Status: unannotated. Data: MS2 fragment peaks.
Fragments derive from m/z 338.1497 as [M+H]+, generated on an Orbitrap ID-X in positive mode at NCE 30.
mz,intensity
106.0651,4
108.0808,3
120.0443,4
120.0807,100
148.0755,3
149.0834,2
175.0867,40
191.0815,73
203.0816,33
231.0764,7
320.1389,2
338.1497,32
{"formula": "C19H19N3O3", "groups": "amide, benzene ring", "smiles": "c1(OCC(=O)Nc2ccccc2C)cccc(-c2nnc(CC)o2)c1"}
